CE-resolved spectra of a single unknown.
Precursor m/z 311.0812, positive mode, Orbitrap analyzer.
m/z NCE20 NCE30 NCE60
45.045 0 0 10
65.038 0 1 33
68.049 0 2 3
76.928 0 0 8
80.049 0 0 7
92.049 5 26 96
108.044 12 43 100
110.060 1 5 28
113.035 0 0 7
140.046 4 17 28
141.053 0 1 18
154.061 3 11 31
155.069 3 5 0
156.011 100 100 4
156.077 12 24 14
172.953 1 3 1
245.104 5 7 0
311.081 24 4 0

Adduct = [M+H]+
Formula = C12H14N4O4S
Name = Sulfadoxine
Smiles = COc1ncnc(NS(=O)(=O)c2ccc(N)cc2)c1OC
